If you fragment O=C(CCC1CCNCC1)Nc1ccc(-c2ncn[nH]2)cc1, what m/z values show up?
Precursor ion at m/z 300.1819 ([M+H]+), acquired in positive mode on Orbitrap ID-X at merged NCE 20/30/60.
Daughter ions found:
140.1069=100;161.0821=80;300.1814=74;122.0963=26;56.0493=13;159.0665=11;134.0711=11;82.0649=10
96.0805=8;95.0853=7;93.0696=7;67.0539=6;79.0539=5;80.0492=4;55.0540=4;44.0494=3
